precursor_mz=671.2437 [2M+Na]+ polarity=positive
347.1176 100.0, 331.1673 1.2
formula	C19H17FN2O2
instrument	Bruker timsTOF Pro 2
collision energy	20/40/60 eV combined
ccs	240.4
